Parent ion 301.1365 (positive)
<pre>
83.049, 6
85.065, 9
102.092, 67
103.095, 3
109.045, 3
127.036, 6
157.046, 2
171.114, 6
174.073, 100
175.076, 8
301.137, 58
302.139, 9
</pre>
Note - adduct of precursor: [M+H]+. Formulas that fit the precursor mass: C14H18F2N2O3 (+2.2 ppm), C12H15F3N6 (-6.0 ppm), C17H17FN2O2 (+6.1 ppm); 37 CHNOPSFCl formulas within 10 ppm. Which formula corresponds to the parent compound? C14H18F2N2O3. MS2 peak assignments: 174.073 C8H10F2NO+, 102.092 C5H12NO+, 85.065 C5H9O+. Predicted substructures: urea, benzene ring, aryl fluoride. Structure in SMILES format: O=C(NCCOc1ccc(F)c(F)c1)NCC1CCOC1. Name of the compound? 1-[2-(3,4-difluorophenoxy)ethyl]-3-[(oxolan-3-yl)methyl]urea. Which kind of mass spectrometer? Bruker timsTOF Pro 2. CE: stepped 20/40/60 eV. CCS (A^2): 168.4.
